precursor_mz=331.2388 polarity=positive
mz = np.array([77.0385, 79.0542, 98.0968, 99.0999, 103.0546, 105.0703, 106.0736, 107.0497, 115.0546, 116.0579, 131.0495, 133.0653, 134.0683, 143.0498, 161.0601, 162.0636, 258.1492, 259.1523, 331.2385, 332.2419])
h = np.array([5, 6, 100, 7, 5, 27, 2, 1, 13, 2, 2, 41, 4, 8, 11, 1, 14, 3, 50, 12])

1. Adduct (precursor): [M+H]+
2. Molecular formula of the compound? C20H30N2O2
3. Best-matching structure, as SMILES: CCN(CC)CC1CCN(C(=O)C2CC2c2cccc(O)c2)CC1
4. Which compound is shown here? rac-3-[(1R,2R)-2-{4-[(diethylamino)methyl]piperidine-1-carbonyl}cyclopropyl]phenol
5. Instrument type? Bruker timsTOF Pro 2
6. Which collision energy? stepped 20/40/60 eV
7. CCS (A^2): 184.4
